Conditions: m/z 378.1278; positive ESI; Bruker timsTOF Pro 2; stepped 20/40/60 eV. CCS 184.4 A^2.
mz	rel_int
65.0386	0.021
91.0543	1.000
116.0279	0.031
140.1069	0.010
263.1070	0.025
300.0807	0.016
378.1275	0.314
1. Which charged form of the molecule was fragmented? [M+H]+
2. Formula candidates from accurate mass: C21H19N3O2S (+1.9 ppm), C12H23Cl2F2N5O2 (+2.2 ppm), C19H18F3N3S (+8.4 ppm), C9H16F5N9S (+9.5 ppm); 117 CHNOPSFCl formulas within 10 ppm
3. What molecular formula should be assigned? C21H19N3O2S
4. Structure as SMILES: Cc1ccc2c(CSc3nnc(C)n3Cc3ccccc3)cc(=O)oc2c1
